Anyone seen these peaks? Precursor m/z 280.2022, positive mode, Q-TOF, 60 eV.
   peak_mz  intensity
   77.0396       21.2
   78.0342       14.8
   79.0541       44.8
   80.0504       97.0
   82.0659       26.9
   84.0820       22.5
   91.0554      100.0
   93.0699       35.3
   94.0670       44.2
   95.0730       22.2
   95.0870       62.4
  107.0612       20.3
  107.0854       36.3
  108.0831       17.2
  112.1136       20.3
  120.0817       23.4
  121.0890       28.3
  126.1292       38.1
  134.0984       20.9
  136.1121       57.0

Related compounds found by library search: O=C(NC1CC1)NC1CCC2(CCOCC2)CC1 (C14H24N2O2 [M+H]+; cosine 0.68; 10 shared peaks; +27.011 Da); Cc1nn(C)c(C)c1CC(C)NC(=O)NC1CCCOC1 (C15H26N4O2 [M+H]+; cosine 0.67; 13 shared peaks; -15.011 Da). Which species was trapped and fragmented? [M+H]+. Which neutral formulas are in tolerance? C15H25N3O2 (+0.9 ppm), C8H25N9S (-1.6 ppm), C13H30NO3P (-5.0 ppm), C14H30ClNO2 (-5.7 ppm), C13H24F3N3 (+9.6 ppm); 8 CHNOPSFCl formulas within 10 ppm. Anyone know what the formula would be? C15H25N3O2. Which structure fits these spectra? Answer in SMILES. CCc1noc(C)c1NC(=O)CC(C)C1CCNCC1. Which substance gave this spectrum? N-(3-ethyl-5-methyl-1,2-oxazol-4-yl)-3-(piperidin-4-yl)butanamide.
